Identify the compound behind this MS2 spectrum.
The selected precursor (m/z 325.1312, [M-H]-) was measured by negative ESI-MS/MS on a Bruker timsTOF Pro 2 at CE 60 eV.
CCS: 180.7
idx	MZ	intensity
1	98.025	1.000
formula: C17H18N4O3
groups: amide, imide, benzene ring, pyrazole
smiles: O=C(CCN1C(=O)CCC1=O)Nc1cccc(-n2nccc2C)c1
